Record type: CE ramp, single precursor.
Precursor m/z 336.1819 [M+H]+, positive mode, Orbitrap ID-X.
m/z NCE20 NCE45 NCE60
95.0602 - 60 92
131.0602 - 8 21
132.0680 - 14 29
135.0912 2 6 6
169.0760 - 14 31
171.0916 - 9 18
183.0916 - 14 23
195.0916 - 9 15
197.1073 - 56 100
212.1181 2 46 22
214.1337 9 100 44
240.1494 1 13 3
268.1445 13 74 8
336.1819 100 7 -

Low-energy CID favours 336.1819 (C19H22N5O+), whereas high-energy CID favours 197.1073 (C13H13N2+).
{"fragments": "268.1445 C16H18N3O+, 240.1494 C15H18N3+, 214.1337 C13H16N3+, 212.1181 C13H14N3+, 197.1073 C13H13N2+, 195.0916 C13H11N2+, 183.0916 C12H11N2+, 171.0916 C11H11N2+", "formula": "C19H21N5O", "smiles": "N1(C(=O)C(C)n2cccn2)CCC(c2ccc3cccnc3n2)CC1", "name": "1-[4-(1,8-naphthyridin-2-yl)piperidin-1-yl]-2-(1H-pyrazol-1-yl)propan-1-one"}
